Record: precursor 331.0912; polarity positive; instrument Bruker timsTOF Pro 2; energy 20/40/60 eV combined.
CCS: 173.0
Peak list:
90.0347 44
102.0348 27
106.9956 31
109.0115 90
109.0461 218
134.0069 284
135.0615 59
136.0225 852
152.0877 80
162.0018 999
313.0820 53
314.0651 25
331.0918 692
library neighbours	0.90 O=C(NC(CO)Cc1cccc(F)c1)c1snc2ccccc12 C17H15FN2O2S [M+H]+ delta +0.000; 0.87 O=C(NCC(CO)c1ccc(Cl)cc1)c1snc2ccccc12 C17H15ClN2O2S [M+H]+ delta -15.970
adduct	[M+H]+
formula	C17H15FN2O2S
fragments	313.0820 C17H14FN2OS+, 152.0877 C9H11FN+, 135.0615 C9H8F+, 109.0461 C7H6F+
diagnostic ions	109.0461 = fluorobenzyl
smiles	O=C(NC(CO)Cc1ccc(F)cc1)c1snc2ccccc12
